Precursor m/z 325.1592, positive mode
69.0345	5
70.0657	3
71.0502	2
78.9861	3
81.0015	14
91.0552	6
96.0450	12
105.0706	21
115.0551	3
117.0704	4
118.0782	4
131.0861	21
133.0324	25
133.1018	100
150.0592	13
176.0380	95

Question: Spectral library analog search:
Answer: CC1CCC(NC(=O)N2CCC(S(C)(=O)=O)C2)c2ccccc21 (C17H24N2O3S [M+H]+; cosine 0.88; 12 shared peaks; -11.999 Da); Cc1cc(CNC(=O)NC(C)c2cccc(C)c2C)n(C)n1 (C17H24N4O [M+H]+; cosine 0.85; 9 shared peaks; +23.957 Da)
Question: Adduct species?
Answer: [M+H]+
Question: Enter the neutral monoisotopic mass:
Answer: 324.1508
Question: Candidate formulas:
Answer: C21H21FO2 (-2.0 ppm), C16H24N2O3S (+3.6 ppm), C17H17FN6 (+6.3 ppm), C17H25O4P (+8.9 ppm), C13H26ClFN4S (-9.7 ppm); 39 CHNOPSFCl formulas within 10 ppm
Question: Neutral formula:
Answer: C16H24N2O3S
Question: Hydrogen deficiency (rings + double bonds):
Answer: 6
Question: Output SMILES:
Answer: Cc1cccc(C)c1C(C)NC(=O)N1CCC(S(C)(=O)=O)C1
Question: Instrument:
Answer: Bruker timsTOF Pro 2
Question: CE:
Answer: 40 eV
Question: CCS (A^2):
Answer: 174.4
